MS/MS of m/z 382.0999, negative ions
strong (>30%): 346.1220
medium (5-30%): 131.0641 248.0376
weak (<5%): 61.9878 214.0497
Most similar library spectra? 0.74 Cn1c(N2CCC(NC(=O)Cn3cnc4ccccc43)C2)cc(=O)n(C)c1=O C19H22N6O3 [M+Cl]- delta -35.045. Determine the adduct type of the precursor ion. [M+Cl]-. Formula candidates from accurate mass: C17H21N3O3S (+0.4 ppm), C20H17F4N (+2.3 ppm), C13H25F3NO2PS (+2.7 ppm), C11H22N7O2PS (+3.4 ppm), C10H18FN9O2S (+4.8 ppm); 38 CHNOPSFCl formulas within 5 ppm. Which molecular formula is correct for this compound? C17H21N3O3S. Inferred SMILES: CCN=C1SC(CC(=O)Nc2ccc(C(C)=O)cc2)C(=O)N1CC. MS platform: Orbitrap ID-X. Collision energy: NCE 15.
